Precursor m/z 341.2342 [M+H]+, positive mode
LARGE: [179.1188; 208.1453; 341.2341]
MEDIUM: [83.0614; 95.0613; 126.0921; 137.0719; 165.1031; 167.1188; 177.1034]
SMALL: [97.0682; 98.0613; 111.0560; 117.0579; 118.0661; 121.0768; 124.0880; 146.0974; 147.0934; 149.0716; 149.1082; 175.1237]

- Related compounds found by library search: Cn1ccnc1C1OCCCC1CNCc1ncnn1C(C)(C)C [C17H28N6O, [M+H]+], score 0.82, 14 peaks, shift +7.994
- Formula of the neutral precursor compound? C20H28N4O
- Name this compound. {[(2R,3S)-2-(1-methyl-1H-imidazol-2-yl)oxan-3-yl]methyl}({[1-(pyridin-2-yl)cyclobutyl]methyl})amine
- Structure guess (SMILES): Cn1ccnc1C1OCCCC1CNCC1(c2ccccn2)CCC1
- Instrument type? Bruker timsTOF Pro 2
- CE: 20/40/60 eV combined
- CCS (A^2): 182.6
